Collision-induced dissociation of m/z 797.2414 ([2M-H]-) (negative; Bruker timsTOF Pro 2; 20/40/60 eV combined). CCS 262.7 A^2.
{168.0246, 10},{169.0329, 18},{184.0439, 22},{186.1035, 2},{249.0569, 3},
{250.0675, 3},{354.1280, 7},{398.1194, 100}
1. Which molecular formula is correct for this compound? C20H21N3O4S
2. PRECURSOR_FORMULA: C40H41N6O8S2-
3. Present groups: carboxylic acid, sulfonamide, benzene ring, pyrazole
4. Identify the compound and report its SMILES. c1ccccc1C(C)n1ccc(NS(=O)(=O)c2cc(C)c(C)c(C(=O)O)c2)n1
